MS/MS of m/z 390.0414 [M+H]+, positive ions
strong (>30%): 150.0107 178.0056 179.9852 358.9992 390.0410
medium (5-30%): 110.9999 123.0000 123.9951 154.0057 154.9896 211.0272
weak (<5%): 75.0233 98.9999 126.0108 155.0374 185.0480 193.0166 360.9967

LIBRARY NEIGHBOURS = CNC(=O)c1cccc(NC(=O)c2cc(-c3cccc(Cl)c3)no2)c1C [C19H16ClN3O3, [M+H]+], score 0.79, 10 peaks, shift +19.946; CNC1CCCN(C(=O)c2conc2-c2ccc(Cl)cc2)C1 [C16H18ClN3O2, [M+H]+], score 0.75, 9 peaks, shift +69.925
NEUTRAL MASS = 389.0334
CANDIDATE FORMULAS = C18H13Cl2N3O3 (+1.9 ppm), C12H7F4N7O2S (+6.0 ppm), C10H10ClFN9O3P (+6.3 ppm); 194 CHNOPSFCl formulas within 10 ppm
FORMULA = C18H13Cl2N3O3
NEUTRAL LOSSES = CH5N (methylamine) to 358.9992
SMILES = CNC(=O)c1ccc(NC(=O)c2cc(-c3cccc(Cl)c3)no2)cc1Cl
INSTRUMENT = Bruker timsTOF Pro 2
COLLISION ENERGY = 20/40/60 eV combined
CCS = 201.2
